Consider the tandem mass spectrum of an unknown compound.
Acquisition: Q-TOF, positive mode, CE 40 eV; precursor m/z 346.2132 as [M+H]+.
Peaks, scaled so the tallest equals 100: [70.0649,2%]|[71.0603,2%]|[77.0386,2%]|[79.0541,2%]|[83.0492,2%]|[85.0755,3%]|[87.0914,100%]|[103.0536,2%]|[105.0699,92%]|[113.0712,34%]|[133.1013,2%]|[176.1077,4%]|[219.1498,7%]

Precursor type [M+H]+; M(neutral) = 346.2132 - 1.0073 = 345.2059 Da.
Formula: C19H27N3O3, +2.0 ppm, RDBE 8 (one of 27 candidates at 10 ppm).
Assigned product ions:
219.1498 C13H19N2O+, loss of C6H9NO2
176.1077 C11H14NO+, loss of C8H14N2O2
113.0712 C5H9N2O+, loss of C14H19NO2
105.0699 C8H9+, loss of C11H19N3O3
87.0914 C4H11N2+, loss of C15H17NO3
Solution: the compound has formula C19H27N3O3 and SMILES Cc1ccc(CC(=O)N2CCN(C(=O)NCC3CCCO3)CC2)cc1.
